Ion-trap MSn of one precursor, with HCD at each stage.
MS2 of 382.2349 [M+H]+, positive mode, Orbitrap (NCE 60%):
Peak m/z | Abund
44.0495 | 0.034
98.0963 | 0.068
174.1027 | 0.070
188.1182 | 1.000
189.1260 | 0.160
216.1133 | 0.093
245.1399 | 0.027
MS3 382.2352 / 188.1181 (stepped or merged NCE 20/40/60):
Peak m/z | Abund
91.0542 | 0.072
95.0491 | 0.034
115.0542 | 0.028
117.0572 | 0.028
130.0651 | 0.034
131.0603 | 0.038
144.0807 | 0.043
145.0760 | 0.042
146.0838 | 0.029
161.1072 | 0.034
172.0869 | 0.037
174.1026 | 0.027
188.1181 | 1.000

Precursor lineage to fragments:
C20H28N7O+, minus C9H14N4O gives C11H14N3+
1. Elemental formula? C20H27N7O
2. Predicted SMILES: C1(Cn2ccnn2)CCCN(C(=O)Cc2c(C)nc3c(c(C)nn3C)c2C)C1
